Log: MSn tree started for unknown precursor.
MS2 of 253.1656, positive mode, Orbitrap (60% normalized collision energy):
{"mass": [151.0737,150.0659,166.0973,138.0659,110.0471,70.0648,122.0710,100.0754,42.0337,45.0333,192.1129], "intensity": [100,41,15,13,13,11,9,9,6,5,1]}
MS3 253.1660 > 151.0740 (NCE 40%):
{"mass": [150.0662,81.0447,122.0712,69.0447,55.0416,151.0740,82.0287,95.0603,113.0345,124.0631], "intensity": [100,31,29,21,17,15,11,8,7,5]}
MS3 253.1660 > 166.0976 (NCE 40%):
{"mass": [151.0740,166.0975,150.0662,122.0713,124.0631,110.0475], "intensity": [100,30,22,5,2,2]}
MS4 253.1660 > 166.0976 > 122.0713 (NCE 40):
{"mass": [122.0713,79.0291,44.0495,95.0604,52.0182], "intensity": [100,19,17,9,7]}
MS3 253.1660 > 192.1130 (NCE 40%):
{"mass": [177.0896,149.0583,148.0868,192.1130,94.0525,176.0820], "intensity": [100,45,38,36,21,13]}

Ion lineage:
C12H21N4O2+ -(C5H12NO)-> C7H9N3O+
C12H21N4O2+ -(C4H9NO)-> C8H12N3O+ -(C2H4O)-> C6H8N3+
C12H21N4O2+ -(C2H7NO)-> C10H14N3O+
{"adduct": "[M+H]+", "formula": "C12H20N4O2", "smiles": "COc1c(C)ncnc1N1CCN(CCO)CC1"}
